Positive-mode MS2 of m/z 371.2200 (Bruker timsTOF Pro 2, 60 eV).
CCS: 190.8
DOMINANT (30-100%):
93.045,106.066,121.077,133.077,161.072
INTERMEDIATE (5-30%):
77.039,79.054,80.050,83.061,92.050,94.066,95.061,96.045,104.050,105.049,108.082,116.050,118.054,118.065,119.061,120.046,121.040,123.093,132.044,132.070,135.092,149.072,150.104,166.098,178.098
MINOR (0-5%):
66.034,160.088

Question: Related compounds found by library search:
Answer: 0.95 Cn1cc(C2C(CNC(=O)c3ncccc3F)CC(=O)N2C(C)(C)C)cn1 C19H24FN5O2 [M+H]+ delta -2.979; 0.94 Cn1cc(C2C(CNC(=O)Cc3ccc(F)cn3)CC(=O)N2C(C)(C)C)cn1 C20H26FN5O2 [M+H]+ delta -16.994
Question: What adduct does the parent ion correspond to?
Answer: [M+H]+
Question: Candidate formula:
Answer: C19H26N6O2
Question: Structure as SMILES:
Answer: Cc1cnc(C(=O)NCC2CC(=O)N(C(C)(C)C)C2c2cnn(C)c2)cn1
